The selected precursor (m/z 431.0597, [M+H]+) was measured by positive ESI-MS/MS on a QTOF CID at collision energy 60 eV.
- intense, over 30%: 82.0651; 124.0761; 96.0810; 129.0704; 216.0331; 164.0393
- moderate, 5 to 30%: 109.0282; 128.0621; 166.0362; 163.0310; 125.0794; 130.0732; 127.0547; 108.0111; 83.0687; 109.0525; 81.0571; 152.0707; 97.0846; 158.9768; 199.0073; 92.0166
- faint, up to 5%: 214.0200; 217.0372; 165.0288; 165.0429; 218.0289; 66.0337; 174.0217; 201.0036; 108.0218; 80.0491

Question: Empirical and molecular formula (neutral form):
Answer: C18H20Cl2N2O4S
Question: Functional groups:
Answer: amide; sulfonamide; benzene ring; furan; aryl chloride
Question: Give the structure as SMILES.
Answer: N1(C(=O)c2cc(S(=O)(=O)N(C)C)oc2C)CCc2c(Cl)cc(Cl)cc2C1C
